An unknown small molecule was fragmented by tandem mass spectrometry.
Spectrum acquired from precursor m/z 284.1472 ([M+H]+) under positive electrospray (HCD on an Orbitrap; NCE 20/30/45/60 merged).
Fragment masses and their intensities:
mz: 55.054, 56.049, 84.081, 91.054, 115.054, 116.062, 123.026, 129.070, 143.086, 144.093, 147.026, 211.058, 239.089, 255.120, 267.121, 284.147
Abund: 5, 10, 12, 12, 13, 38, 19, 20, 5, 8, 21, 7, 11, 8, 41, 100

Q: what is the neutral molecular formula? C18H21NS
Structure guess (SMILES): Cc1ccc(Sc2ccccc2C2CCNCC2)cc1
Compound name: Tedatioxetine
